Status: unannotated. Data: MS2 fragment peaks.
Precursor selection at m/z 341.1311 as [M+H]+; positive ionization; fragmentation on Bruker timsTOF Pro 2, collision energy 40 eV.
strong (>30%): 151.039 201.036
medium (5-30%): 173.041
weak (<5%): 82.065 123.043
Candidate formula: C16H18F2N2O4
SMILES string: COc1cc(C(=O)N2C3CCC2CC(=O)NC3)ccc1OC(F)F
